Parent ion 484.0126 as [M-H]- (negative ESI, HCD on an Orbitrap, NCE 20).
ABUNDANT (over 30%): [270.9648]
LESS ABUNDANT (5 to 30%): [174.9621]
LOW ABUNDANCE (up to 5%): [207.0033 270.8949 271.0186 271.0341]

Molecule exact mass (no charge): 485.0192. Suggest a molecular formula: C20H20ClNO5S3. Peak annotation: 270.9648 C11H8ClO2S2-; 174.9621 C6H4ClO2S-. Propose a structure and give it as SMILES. c1cc(OCC)ccc1S(=O)(=O)NCC(c1cccs1)S(=O)(=O)c1ccc(Cl)cc1.
